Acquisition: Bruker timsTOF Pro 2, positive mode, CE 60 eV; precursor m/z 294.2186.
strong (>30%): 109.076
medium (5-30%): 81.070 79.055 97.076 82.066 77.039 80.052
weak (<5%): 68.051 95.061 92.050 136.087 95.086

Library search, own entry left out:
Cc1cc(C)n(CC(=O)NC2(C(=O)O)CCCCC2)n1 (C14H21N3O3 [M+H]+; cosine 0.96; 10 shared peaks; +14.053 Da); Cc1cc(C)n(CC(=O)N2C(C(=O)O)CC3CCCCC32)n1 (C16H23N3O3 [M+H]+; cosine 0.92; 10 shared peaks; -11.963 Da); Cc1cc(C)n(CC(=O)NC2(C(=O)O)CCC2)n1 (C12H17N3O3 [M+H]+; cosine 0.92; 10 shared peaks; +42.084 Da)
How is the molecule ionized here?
[M+H]+
Elemental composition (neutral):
C16H27N3O2
Mass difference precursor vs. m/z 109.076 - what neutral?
C10H19NO2
Which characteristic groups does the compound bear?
amide, alcohol, pyrazole
Structure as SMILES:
n1c(C)cc(C)n1CC(=O)NC(C)(CO)C1CCCCC1
